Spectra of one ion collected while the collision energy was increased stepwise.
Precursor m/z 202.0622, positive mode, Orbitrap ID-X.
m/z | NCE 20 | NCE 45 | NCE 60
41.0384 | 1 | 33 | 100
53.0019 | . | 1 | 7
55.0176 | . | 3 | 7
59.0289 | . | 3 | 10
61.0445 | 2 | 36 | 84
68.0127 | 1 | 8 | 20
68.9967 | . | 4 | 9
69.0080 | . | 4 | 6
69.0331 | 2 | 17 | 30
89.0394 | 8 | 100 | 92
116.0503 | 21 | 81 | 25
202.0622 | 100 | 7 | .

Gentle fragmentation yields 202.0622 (C7H9FN3O3+) as the main ion, while stronger fragmentation makes 41.0384 (C3H5+) the main ion.
- So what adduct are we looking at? [M+H]+
- Which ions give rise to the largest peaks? 89.0394 C4H6FO+; 69.0331 C4H5O+; 61.0445 C3H6F+; 41.0384 C3H5+
- Which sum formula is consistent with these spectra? C7H8FN3O3
- Which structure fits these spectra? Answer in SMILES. O=C(O)c1cn(C2COCC2F)nn1
